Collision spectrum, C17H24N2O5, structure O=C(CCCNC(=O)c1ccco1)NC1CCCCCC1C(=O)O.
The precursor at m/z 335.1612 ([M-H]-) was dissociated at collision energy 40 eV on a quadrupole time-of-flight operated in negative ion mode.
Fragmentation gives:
110.0244/2
156.1032/100
177.0678/6
195.0776/10
CCS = 181.2
